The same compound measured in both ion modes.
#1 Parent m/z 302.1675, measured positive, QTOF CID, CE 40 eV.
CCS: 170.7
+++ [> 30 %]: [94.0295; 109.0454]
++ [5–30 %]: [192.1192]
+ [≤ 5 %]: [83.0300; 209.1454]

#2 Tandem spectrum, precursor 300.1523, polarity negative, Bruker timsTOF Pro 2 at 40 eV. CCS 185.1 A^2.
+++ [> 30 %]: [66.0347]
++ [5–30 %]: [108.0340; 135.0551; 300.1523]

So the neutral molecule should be 301.1602 from 302.1675 as [M+H]+, 301.1596 from 300.1523 as [M-H]-.
{"formula": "C17H20FN3O", "fragments": "from the [M+H]+ precursor, 192.1192 C12H15FN+; 109.0454 C7H6F+; 94.0295 C5H4NO+", "smiles": "c1cc(CN2CCC(NC(=O)c3cc[nH]c3)CC2)ccc1F"}
